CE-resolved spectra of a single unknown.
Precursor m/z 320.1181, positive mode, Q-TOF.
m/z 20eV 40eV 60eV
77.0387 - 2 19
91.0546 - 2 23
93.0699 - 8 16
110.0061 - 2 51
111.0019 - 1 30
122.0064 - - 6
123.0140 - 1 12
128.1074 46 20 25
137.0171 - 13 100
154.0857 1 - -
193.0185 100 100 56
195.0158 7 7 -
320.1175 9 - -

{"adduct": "[M+H]+", "formula": "C14H17N5O2S", "smiles": "C(=O)(Nc1c[nH]nc1-c1nccs1)N1C2CCC1CC(O)C2"}
